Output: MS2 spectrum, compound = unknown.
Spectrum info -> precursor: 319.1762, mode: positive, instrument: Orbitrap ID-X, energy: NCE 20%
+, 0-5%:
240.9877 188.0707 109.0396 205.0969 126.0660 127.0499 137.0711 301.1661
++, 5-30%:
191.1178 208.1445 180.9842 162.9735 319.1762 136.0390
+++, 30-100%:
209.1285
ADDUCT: [M+H]+
FORMULA: C16H22N4O3
GROUPS: amide; imide; pyrazole
SMILES: Cc1cc(C(=O)NC2CCC(=O)NC2=O)nn1C1CCCCC1
